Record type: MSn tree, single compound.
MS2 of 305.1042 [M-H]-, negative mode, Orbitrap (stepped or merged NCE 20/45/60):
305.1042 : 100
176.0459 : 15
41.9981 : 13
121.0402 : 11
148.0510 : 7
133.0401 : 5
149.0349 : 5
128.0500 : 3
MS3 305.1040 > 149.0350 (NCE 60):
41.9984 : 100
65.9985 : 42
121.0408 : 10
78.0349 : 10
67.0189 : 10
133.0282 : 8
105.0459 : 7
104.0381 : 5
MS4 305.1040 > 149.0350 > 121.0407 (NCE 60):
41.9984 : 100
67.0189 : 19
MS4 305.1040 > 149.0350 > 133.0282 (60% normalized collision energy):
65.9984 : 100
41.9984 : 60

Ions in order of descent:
C17H13N4O2- -(C10H8N2)-> C7H5N2O2- -(CO)-> C6H5N2O-
- Best-fit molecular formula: C17H14N4O2
- Suggested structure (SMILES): O=C(c1cncc2ccccc12)N1CCc2c(nc[nH]c2=O)C1
